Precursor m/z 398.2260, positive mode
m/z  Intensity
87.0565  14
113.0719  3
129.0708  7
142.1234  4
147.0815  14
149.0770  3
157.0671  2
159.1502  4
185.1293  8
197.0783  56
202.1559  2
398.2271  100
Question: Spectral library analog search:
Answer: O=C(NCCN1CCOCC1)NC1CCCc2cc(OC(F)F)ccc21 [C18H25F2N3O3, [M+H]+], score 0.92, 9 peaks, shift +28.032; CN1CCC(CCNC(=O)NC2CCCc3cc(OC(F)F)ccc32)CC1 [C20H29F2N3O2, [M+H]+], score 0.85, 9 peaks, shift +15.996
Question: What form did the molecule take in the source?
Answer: [M+H]+
Question: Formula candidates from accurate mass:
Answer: C15H35N5O3S2 (+1.5 ppm), C20H29F2N3O3 (+2.6 ppm), C18H29ClFN7 (+7.6 ppm), C12H31N9O4S (-8.2 ppm); 56 CHNOPSFCl formulas within 10 ppm
Question: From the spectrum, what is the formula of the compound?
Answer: C20H29F2N3O3
Question: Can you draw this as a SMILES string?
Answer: CC1(C)COCCN1CCNC(=O)NC1CCCc2cc(OC(F)F)ccc21
Question: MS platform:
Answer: Bruker timsTOF Pro 2
Question: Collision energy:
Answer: stepped 20/40/60 eV
Question: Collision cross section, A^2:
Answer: 193.9
